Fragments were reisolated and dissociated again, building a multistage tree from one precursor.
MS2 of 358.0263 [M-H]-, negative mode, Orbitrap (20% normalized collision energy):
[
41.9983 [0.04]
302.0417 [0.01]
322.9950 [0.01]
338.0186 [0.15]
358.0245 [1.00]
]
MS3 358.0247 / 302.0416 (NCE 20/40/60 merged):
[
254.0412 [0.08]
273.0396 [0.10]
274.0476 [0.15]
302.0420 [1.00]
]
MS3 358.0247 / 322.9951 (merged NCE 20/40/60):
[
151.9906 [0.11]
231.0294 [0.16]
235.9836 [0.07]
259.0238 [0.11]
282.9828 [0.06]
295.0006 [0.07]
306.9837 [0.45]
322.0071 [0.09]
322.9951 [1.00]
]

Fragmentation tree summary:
C16H9ClF4NO2-, minus ClFH2 gives C16H7F3NO2-
C16H9ClF4NO2-, minus CH4F gives C15H5ClF3NO2-
{"formula": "C16H10ClF4NO2", "smiles": "COc1ccc(Cl)cc1C1(F)C(=O)Nc2cc(C(F)(F)F)ccc21", "name": "Flindokalner"}
